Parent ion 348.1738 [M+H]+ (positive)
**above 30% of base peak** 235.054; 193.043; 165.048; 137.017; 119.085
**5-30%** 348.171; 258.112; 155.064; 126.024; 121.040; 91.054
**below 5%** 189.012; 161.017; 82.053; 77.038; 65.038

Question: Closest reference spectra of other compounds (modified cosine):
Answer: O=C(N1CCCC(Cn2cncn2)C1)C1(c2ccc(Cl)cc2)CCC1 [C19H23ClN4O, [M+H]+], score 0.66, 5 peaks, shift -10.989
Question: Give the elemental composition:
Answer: C18H25N3O2S
Question: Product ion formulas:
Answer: 235.054 C11H11N2O2S+, 193.043 C9H9N2OS+, 165.048 C8H9N2S+
Question: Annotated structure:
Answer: CCN1C(=O)C(CC(=O)NC2CCCCCC2)Sc2ncccc21
Question: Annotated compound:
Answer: N-CYCLOHEPTYL-2-{1-ETHYL-2-OXO-1H,2H,3H-PYRIDO[2,3-B][1,4]THIAZIN-3-YL}ACETAMIDE
Question: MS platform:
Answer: Orbitrap ID-X, MSn scans merged into one pseudo-MS2
Question: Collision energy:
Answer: NCE 20/30/40/60 merged
